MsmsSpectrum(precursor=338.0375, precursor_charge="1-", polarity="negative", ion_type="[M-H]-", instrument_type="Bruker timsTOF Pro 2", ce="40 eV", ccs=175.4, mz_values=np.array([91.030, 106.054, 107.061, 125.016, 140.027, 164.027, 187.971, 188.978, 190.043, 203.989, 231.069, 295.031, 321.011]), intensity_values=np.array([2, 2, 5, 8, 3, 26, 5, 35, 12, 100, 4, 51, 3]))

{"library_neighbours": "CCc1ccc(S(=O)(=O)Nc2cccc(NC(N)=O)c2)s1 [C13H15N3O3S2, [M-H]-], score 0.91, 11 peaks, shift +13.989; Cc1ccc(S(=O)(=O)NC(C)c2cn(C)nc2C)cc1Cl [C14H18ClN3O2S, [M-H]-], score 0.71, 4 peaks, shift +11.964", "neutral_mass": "339.0444", "formula": "C14H14ClN3O3S", "fragments": "321.011 C14H10ClN2O3S-; 295.031 C13H12ClN2O2S-; 203.989 C7H7ClNO2S-; 188.978 C7H6ClO2S-; 125.016 C7H6Cl-; 107.061 C6H7N2-", "smiles": "Cc1ccc(S(=O)(=O)Nc2cccc(NC(N)=O)c2)cc1Cl"}
